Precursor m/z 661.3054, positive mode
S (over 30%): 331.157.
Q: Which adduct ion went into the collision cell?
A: [2M+H]+
Q: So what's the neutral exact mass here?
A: 330.1492
Q: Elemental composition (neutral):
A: C17H19FN4O2
Q: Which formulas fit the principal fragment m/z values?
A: 331.157 C17H20FN4O2+
Q: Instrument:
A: Bruker timsTOF Pro 2
Q: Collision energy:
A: 20 eV
Q: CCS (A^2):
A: 250.9
